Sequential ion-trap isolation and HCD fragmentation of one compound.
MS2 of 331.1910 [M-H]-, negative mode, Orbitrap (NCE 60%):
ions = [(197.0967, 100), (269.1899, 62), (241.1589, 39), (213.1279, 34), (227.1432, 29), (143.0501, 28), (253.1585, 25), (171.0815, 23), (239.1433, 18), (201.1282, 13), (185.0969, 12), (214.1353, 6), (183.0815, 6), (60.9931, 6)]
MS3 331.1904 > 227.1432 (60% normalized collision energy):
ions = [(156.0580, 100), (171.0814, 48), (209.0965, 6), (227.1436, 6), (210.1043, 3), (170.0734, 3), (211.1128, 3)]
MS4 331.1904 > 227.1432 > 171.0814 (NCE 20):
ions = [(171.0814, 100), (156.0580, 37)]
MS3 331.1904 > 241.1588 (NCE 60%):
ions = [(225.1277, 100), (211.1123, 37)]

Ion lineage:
C20H27O4- -(C4H8O3)-> C16H19O- -(C4H8)-> C12H11O-
C20H27O4- -(C3H6O3)-> C17H21O-
- Give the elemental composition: C20H28O4
- Propose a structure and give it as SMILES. C=CC1(C)C=C2C(=O)CC3C(C)(C)CCCC3(C(=O)O)C2(O)CC1
- What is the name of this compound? sphaeropsidin C
